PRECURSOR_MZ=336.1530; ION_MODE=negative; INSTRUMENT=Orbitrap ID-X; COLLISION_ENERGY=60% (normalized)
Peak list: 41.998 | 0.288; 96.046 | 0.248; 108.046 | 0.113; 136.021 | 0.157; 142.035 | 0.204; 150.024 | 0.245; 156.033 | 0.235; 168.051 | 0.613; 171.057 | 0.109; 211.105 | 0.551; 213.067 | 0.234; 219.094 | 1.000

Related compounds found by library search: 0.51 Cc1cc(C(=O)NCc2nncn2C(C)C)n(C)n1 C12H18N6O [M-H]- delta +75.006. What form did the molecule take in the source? [M-H]-. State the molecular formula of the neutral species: C17H21F2N3O2. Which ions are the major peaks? 219.094 C12H12FN2O-, 213.067 C12H9N2O2-, 211.105 C11H13F2N2-, 168.051 C8H6F2N2-, 150.024 C7H3FN2O-, 142.035 C6H4F2N2-, 96.046 C5H6NO-, 41.998 CNO-. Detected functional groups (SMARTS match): amide; lactam; aniline nitrogen; benzene ring; piperidine; aryl fluoride. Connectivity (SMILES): O=C1CCCC(C(=O)Nc2cc(F)c(F)cc2N2CCCCC2)N1.
